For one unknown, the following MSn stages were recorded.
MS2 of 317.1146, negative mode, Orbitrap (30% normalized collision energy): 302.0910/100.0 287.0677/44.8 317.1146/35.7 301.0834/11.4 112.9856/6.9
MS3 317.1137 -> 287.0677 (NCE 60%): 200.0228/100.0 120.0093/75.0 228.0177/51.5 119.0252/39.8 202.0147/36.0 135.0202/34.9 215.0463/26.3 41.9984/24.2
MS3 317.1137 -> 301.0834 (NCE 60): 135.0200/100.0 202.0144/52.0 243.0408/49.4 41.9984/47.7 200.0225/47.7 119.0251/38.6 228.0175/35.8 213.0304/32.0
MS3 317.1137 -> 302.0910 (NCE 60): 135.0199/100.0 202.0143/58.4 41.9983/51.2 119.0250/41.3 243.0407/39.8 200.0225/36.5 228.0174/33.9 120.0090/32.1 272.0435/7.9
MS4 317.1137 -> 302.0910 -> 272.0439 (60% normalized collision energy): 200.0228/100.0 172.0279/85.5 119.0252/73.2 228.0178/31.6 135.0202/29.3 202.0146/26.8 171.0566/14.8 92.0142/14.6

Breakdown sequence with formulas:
C16H17N2O5- -(C2H6)-> C14H11N2O5-
C16H17N2O5- -(CH4)-> C15H13N2O5-
C16H17N2O5- -(CH3)-> C15H14N2O5- -(C2H6)-> C13H8N2O5-
What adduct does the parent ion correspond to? [M-H]-. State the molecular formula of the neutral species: C16H18N2O5. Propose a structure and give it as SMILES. COc1ccc(NC(=O)c2cc(OC)c(OC)c(OC)c2)cn1.
